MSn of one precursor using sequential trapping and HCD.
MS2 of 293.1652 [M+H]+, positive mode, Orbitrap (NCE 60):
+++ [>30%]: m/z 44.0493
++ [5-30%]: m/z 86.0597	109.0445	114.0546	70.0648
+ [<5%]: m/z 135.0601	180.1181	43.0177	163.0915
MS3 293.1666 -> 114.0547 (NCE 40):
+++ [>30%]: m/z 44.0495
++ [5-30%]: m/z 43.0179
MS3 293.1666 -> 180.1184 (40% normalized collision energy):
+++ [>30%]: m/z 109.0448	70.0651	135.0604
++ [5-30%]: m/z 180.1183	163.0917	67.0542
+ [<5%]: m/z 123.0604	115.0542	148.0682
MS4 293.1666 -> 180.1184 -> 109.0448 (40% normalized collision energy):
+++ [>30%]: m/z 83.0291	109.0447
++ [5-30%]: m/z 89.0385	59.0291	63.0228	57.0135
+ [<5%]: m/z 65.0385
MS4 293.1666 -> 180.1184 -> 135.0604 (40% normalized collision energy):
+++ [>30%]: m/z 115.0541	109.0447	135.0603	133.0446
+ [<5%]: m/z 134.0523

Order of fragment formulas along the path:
C16H22FN2O2+ -(C11H14FN)-> C5H8NO2+
C16H22FN2O2+ -(C5H7NO2)-> C11H15FN+ -(C4H9N)-> C7H6F+
C16H22FN2O2+ -(C5H7NO2)-> C11H15FN+ -(C2H7N)-> C9H8F+
formula	C16H21FN2O2
smiles	CC(=O)N(C)CC(=O)N1CCCC1Cc1cccc(F)c1
